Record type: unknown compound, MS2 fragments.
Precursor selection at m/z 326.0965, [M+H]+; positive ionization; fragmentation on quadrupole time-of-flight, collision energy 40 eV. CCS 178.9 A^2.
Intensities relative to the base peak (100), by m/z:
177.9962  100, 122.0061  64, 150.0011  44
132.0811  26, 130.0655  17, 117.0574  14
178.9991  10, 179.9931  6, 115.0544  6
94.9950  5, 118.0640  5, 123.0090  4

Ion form [M+H]+; neutral M computed as 326.0965 - 1.0073 = 325.0892.
10 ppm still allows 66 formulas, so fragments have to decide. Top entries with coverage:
C14H16FN3O3S -1.3 ppm, 92%
C17H15N3O2S +2.2 ppm, 92%
C15H20NO3PS -2.9 ppm, 92%
Tied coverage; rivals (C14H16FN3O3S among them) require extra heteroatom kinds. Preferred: C17H15N3O2S, +2.2 ppm, RDBE 12.
Observed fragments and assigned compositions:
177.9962 C8H4NO2S+, loss of C9H12N2
150.0011 C7H4NOS+, loss of C10H12N2O
132.0811 C9H10N+, loss of C8H6N2O2S
130.0655 C9H8N+, loss of C8H8N2O2S
122.0061 C6H4NS+, loss of C11H12N2O2
117.0574 C8H7N+, loss of C9H9N2O2S
115.0544 C9H7+, loss of C8H9N3O2S
It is 3-{1-[5-(thiophen-2-yl)-1,3-oxazole-4-carbonyl]pyrrolidin-2-yl}pyridine, C17H15N3O2S; SMILES string O=C(c1ncoc1-c1cccs1)N1CCCC1c1cccnc1.
